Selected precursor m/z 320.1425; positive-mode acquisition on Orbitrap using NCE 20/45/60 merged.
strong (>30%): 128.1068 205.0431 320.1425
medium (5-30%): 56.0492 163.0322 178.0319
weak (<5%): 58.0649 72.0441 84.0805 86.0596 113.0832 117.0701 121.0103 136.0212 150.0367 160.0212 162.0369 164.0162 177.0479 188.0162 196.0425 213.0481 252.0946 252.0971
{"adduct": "[M+H]+", "formula": "C16H21N3O2S", "smiles": "CC1OCCN(Cc2nc3sc4c(c3c(=O)[nH]2)CCC4)C1C"}
